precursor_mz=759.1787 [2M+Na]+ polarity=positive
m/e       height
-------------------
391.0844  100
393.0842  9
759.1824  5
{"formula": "C18H16N4O3S", "instrument": "Bruker timsTOF Pro 2", "collision_energy": "20 eV", "ccs": "245.8"}
